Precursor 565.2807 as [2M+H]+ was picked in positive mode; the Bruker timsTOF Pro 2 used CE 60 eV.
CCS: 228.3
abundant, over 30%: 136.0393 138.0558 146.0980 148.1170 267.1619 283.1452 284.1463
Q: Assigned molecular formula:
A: C17H18N2O2
Q: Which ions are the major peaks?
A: 283.1452 C17H19N2O2+; 146.0980 C10H12N+; 138.0558 C7H8NO2+; 136.0393 C7H6NO2+
Q: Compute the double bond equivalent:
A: 10
Q: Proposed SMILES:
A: Cc1cc(=O)[nH]cc1C(=O)N1CCCC1c1ccccc1
